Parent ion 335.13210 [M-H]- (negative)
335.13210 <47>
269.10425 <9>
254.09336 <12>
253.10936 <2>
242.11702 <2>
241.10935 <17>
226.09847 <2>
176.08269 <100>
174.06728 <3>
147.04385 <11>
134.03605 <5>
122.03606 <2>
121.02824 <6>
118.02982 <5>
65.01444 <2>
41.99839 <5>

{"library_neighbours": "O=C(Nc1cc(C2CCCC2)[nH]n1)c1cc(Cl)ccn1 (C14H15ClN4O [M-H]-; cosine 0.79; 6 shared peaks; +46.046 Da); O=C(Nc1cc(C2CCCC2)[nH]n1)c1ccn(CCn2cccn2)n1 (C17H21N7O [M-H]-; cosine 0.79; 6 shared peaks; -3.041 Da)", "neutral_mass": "336.1398", "formula": "C16H18F2N4O2", "fragments": "269.10425 C14H13N4O2-, 254.09336 C14H12N3O2-, 241.10935 C13H13N4O-, 176.08269 C9H10N3O-, 147.04385 C7H5N3O-", "groups": "amide, pyridine, pyrazole", "smiles": "O=C(Nc1cc(C2CCCC2)[nH]n1)c1ccc(OCC(F)F)nc1", "instrument": "Orbitrap ID-X, MSn scans merged into one pseudo-MS2", "collision_energy": "NCE 20/40/45/60 merged"}
